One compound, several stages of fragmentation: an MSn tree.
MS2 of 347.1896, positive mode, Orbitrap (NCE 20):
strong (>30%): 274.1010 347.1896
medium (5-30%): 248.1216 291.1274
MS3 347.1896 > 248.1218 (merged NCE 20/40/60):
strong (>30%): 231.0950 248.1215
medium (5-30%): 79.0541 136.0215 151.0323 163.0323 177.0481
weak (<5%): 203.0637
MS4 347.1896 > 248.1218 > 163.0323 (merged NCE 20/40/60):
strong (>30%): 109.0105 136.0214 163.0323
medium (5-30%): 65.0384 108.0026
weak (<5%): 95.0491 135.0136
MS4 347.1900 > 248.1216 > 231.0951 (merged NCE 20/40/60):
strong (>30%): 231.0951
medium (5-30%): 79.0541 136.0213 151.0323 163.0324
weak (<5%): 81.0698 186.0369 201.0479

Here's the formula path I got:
C18H27N4OS+ -(C5H9NO)-> C13H18N3S+ -(C5H11N)-> C8H7N2S+
C18H27N4OS+ -(C5H9NO)-> C13H18N3S+ -(H3N)-> C13H15N2S+
Fragmented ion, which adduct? [M+H]+
Neutral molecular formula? C18H26N4OS
Elucidated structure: N(CC1CCN(c2nc3ccccc3s2)CC1)C(=O)NC(C)(C)C
